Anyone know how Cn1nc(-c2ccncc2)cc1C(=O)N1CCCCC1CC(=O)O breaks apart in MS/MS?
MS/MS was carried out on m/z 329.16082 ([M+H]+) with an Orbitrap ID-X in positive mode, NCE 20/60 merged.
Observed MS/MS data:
n m/z intensité
1 79.04127 28
2 159.07866 35
3 160.08657 6
4 172.08665 8
5 173.09452 10
6 186.06590 20
7 204.07645 14
8 329.16070 100
